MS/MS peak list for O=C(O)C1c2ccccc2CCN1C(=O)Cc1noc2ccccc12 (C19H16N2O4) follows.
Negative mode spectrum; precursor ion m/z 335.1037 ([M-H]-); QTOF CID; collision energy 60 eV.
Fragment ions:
90.035 (11, C6H4N-), 116.049 (8, C8H6N-), 118.030 (100, C7H4NO-), 141.045 (5, C9H5N2-), 143.058 (3, C6H9NO3-)
